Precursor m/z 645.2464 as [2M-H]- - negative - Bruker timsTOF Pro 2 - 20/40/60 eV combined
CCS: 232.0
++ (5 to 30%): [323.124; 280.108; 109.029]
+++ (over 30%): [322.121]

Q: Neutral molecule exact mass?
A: 323.1270
Q: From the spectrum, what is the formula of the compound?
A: C18H17N3O3
Q: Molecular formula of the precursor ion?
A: C36H33N6O6-
Q: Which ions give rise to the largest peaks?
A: 322.121 C18H16N3O3-, 280.108 C16H14N3O2-, 109.029 C6H5O2-
Q: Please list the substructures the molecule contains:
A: amide; phenol; benzene ring; pyrazole
Q: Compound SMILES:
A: N(Cc1cccc(-c2cnn(C)c2)c1)C(=O)c1cc(O)cc(O)c1
Q: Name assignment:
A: 3,5-dihydroxy-N-{[3-(1-methyl-1H-pyrazol-4-yl)phenyl]methyl}benzamide
